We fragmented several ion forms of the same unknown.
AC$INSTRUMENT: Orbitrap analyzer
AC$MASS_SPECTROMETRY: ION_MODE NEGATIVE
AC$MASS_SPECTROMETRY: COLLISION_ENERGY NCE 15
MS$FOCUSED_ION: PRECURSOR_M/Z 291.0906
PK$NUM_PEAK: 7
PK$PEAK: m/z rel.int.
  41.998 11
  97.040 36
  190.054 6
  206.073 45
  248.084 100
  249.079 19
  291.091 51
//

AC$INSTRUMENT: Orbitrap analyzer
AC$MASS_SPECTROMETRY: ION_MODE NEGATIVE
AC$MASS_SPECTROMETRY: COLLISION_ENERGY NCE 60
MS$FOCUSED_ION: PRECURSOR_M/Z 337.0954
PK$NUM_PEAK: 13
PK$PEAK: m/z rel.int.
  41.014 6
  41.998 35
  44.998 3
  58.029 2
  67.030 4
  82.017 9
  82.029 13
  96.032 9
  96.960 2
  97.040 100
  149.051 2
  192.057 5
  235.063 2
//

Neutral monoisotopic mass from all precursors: 292.0979 from 291.0906 as [M-H]-, 292.0972 from 337.0954 as [M+HCOO]-.
FORMULA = C13H13FN4O3
FRAGMENTS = from the [M-H]- precursor, 249.079 C11H10FN4O2-, 248.084 C12H11FN3O2-, 206.073 C10H9FN3O-, 97.040 C4H5N2O-, 41.998 CNO-
SMILES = Cc1cc(NC(=O)CNc2ccc(F)c(C(N)=O)c2)no1
